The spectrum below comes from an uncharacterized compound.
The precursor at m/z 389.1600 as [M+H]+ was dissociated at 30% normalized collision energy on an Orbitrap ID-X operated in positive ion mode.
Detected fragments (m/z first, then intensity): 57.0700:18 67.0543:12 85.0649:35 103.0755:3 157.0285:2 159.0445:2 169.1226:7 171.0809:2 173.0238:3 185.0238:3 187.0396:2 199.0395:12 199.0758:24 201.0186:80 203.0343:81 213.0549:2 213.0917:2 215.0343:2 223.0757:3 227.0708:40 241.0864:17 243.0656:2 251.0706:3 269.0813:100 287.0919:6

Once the [M+H]+ adduct is accounted for, M = 389.1600 - 1.0073 = 388.1527 Da.
Candidates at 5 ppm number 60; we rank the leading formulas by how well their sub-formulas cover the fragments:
C21H24O7 +1.3 ppm, 99%
C12H26FN4O7P +1.1 ppm, 64%
C11H22F2N6O7 +2.4 ppm, 59%
C13H26ClFN4O6 +0.6 ppm, 55%
Fragment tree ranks C21H24O7 first (+1.3 ppm, RDBE 10).
How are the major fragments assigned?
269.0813 C16H13O4+, loss of C5H12O3
241.0864 C15H13O3+, loss of C6H12O4
227.0708 C14H11O3+, loss of C7H14O4
203.0343 C11H7O4+, loss of C10H18O3
201.0186 C11H5O4+, loss of C10H20O3
199.0395 C12H7O3+, loss of C9H18O4
85.0649 C5H9O+, loss of C16H16O6
67.0543 C5H7+, loss of C16H18O7
57.0700 C4H9+, loss of C17H16O7; butyl cation
Fragment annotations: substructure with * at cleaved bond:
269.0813 *C(COc1c2occc2cc2ccc(=O)oc12)C(*)(C)C
203.0343 *Oc1c2occc2cc2ccc(=O)oc12
201.0186 *Oc1c2occc2cc2ccc(=O)oc12
85.0649 *C(=O)CC(C)C
Can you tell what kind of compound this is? Furanocoumarins
Answer: Heraclenol 2'-O-isovalerate; C21H24O7; CC(C)CC(=O)OC(COc1c2occc2cc2ccc(=O)oc12)C(C)(C)O
